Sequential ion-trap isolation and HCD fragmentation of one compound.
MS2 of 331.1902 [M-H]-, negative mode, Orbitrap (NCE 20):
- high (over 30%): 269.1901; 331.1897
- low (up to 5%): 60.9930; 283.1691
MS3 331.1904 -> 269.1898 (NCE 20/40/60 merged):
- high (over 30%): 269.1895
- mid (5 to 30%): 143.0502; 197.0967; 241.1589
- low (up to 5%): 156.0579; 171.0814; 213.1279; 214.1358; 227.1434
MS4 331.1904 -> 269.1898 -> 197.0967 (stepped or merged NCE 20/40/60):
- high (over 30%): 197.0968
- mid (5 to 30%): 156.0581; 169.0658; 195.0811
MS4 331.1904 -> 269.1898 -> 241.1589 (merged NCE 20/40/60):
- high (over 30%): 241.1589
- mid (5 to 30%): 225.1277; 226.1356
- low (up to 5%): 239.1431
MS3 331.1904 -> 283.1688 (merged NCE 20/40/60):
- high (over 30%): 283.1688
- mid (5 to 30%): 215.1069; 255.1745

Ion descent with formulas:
C20H27O4- -(CH2O3)-> C19H25O- -(C5H12)-> C14H13O-
C20H27O4- -(CH2O3)-> C19H25O- -(C2H4)-> C17H21O-
C20H27O4- -(CH4O2)-> C19H23O2-
Formula	C20H28O4
Class	Hydrophenanthrenes
Smiles	C=CC1(C)C=C2C(=O)CC3C(C)(C)CCCC3(C(=O)O)C2(O)CC1
Name	sphaeropsidin C
Main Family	Botryosphaeriaceae
